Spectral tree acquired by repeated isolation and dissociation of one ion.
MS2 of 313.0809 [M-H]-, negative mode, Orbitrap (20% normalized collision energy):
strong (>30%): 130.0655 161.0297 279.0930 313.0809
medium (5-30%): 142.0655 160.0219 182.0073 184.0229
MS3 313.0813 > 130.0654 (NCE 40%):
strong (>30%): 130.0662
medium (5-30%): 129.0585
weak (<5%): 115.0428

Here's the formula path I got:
C17H14FN2OS- -(C8H6FNOS)-> C9H8N-
Anyone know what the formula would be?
C17H15FN2OS
Resolved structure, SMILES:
Cc1[nH]c2ccccc2c1SCC(=O)Nc1ccc(F)cc1
